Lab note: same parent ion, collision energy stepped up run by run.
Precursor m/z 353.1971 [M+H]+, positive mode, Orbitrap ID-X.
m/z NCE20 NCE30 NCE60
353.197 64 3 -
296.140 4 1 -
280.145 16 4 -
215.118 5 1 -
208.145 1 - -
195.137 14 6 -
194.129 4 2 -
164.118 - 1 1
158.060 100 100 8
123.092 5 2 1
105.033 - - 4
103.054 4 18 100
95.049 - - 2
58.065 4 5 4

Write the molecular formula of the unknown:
C20H24N4O2
Can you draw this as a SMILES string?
Cc1nn(Cc2ncc(-c3ccccc3)o2)c(C)c1C1COCCN1C
Proper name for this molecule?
3-{3,5-dimethyl-1-[(5-phenyl-1,3-oxazol-2-yl)methyl]-1H-pyrazol-4-yl}-4-methylmorpholine
